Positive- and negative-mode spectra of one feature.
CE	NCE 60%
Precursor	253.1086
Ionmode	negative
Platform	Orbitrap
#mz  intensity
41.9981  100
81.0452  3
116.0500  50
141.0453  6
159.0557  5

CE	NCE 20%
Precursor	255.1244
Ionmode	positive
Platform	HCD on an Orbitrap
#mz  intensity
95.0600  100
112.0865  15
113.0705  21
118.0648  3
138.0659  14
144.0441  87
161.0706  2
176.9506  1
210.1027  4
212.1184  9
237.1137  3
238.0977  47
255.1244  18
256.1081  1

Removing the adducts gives 254.1159 from 253.1086 as [M-H]-; 254.1171 from 255.1244 as [M+H]+.
- Neutral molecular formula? C14H14N4O
- Determine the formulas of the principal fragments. from the [M-H]- precursor, 159.0557 C9H7N2O-; 141.0453 C9H5N2-; 116.0500 C8H6N-; 41.9981 CNO-
- Suggested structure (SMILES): Cc1cc(CNC(=O)c2cc3ccccc3[nH]2)n[nH]1
